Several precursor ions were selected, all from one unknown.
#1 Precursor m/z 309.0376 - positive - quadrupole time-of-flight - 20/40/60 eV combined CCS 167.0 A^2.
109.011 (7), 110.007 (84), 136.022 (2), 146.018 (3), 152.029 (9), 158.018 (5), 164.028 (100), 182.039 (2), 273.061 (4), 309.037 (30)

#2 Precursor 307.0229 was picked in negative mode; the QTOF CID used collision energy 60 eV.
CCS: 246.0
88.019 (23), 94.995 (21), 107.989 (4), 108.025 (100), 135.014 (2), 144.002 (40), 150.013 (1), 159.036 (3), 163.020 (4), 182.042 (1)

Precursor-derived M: 308.0303 from 309.0376 as [M+H]+, 308.0302 from 307.0229 as [M-H]-.
What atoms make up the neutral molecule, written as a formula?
C13H10ClFN4S
What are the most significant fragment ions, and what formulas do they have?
from the [M+H]+ precursor, 273.061 C13H10FN4S+; 164.028 C7H6N3S+
Report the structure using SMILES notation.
Fc1ccc(NCc2nc(-c3cccs3)n[nH]2)c(Cl)c1
